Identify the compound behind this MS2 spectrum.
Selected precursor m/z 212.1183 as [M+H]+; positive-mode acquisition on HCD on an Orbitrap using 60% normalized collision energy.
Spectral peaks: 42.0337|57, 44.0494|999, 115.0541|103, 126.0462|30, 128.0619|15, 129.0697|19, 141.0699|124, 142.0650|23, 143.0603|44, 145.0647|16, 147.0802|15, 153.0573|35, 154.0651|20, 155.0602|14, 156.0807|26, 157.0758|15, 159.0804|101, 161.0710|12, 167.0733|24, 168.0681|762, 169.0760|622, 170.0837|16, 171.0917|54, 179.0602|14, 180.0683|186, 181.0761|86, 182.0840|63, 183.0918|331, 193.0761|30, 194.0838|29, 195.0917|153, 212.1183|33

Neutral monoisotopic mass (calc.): 211.1109
Ion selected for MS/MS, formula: C13H14N3+
Which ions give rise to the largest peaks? 195.0917 C13H11N2+; 183.0918 C12H11N2+; 182.0840 C12H10N2+; 181.0761 C12H9N2+; 180.0683 C12H8N2+; 169.0760 C11H9N2+; 168.0681 C11H8N2+; 44.0494 C2H6N+
Q: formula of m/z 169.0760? C11H9N2+
What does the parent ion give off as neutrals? H3N (ammonia) to 195.0917
Molecular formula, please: C13H13N3
Ring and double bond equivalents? 9
Can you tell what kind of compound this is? Organoheterocyclic compounds > Benzazepines
Detected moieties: secondary amine; benzene ring; piperidine
Proposed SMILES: c1cnc2cc3c(cc2n1)C1CNCC3C1
What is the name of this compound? Varenicline
